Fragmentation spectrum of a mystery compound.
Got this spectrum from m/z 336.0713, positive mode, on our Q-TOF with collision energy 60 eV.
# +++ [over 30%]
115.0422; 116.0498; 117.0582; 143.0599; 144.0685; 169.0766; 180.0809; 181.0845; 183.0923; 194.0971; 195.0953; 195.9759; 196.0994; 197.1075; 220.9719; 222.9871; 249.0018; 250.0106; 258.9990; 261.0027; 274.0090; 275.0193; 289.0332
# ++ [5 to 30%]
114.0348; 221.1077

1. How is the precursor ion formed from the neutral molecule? [M+H]+
2. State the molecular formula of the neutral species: C15H18BrN3O
3. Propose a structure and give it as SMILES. Cc1cc(Br)c(N2CCCC(CC(N)=O)C2)c(C#N)c1
